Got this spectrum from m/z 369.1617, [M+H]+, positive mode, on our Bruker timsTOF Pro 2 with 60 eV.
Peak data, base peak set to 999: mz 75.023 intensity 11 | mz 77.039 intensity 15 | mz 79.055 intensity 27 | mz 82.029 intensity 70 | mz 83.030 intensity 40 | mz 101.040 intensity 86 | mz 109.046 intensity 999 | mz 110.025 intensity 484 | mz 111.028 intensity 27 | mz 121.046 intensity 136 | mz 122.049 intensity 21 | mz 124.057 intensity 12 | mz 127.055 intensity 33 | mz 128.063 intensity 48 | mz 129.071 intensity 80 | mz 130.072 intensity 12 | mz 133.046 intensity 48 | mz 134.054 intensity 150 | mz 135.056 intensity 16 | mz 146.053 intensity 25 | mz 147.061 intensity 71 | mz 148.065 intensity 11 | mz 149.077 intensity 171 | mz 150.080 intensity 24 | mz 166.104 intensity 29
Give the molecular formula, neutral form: C21H21FN2O3
Anyone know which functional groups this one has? amide, imide, benzene ring, aryl fluoride
Canonical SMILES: O=C(CN1C(=O)C2C3C=CC(C3)C2C1=O)NCC1(c2ccccc2F)CC1
